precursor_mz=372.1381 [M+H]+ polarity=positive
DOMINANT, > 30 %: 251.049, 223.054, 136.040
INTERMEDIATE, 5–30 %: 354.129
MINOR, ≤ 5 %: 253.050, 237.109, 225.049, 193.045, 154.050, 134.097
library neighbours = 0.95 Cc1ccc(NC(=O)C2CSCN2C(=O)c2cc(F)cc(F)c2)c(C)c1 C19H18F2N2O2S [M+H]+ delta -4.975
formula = C19H21N3O3S
smiles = Cc1ccc(C(=O)N2CSCC2C(=O)Nc2ccc(C)c(C)c2)c(=O)[nH]1
instrument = Bruker timsTOF Pro 2
collision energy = 20 eV
ccs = 188.8
